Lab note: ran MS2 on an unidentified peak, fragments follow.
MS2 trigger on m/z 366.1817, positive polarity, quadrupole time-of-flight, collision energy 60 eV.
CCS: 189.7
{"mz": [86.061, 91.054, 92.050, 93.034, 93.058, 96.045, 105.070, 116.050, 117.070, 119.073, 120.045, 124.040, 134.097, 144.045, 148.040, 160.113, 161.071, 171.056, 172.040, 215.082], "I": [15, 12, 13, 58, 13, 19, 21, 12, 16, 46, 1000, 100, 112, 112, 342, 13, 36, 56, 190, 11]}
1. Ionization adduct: [M+H]+
2. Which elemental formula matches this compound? C21H23N3O3
3. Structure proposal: CN1CCN(C(=O)CC2Oc3ccccc3NC2=O)C(c2ccccc2)C1
